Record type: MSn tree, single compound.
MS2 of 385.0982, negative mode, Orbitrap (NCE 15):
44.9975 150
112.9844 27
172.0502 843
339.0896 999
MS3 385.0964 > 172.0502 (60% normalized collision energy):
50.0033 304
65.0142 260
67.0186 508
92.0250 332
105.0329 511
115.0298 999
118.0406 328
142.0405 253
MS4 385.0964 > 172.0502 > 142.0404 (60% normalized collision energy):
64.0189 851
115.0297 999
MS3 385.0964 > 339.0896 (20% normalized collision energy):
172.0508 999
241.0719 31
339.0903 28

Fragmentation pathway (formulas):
C18H17N4O4S- -(CH2O2)-> C17H15N4O2S-
What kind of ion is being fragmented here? [M+HCOO]-
Which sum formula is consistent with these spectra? C17H16N4O2S
Inferred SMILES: Cc1csc(C(=O)NCCn2ccn3nc(-c4ccco4)cc23)c1
